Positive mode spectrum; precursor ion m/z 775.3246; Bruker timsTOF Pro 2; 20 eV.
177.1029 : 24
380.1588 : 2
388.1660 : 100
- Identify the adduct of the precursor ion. [2M+H]+
- Predicted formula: C23H21N3O3
- State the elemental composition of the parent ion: C46H43N6O6+
- Sum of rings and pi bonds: 15
- Predicted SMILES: O=C(CNC(=O)c1ccc2ccccc2c1)Nc1cccc(N2CCCC2=O)c1
